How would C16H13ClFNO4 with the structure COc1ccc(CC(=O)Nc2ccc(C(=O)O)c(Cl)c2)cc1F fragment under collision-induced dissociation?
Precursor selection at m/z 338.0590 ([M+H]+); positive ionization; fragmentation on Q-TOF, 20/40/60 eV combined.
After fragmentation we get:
77.0396	7
91.0548	3
92.0500	8	C6H6N+
93.0577	19	C6H7N+
96.0378	5	C6H5F+
105.0343	5
128.0265	7	C6H7ClN+
139.0560	100	C8H8FO+
154.0061	13
172.0172	10
320.0486	9	C16H12ClFNO3+
338.0595	53	C16H14ClFNO4+
